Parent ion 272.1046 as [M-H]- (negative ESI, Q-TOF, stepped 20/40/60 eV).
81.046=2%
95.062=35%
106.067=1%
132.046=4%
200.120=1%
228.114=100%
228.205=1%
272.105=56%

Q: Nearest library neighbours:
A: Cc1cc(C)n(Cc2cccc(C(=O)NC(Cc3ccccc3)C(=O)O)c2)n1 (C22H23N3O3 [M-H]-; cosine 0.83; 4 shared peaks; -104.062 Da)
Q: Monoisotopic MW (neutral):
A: 273.1113
Q: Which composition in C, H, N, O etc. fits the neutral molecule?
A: C14H15N3O3
Q: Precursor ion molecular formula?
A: C14H14N3O3-
Q: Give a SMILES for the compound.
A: Cc1ccc(NC(=O)c2cc(C)nn2C)c(C(=O)O)c1
Q: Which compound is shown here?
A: 2-(1,3-dimethyl-1H-pyrazole-5-amido)-5-methylbenzoic acid
